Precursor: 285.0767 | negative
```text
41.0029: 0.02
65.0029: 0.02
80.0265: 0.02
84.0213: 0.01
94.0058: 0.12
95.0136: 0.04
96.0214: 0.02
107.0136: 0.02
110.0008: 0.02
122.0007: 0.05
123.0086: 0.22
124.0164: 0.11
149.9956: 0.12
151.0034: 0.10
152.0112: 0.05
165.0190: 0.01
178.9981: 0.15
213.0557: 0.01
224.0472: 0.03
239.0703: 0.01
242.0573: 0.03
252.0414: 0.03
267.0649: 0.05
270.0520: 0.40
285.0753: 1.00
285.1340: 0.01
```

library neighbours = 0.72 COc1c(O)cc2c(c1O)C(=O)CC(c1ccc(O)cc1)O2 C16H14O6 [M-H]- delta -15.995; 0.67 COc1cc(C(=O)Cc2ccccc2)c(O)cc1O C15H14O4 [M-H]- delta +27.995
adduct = [M-H]-
formula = C16H14O5
fragments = 270.0520 C15H10O5-; 267.0649 C16H11O4-; 178.9981 C8H3O5-; 151.0034 C7H3O4-; 149.9956 C7H2O4-; 124.0164 C6H4O3-; 123.0086 C6H3O3-; 94.0058 C5H2O2-
rdbe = 10
smiles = COc1cc2c(cc1O)OC(c1ccccc1)C(O)C2=O
name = 7-Hydroxy-6-methoxydihydroflavonol
instrument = Orbitrap ID-X
collision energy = NCE 20/30/45/60 merged
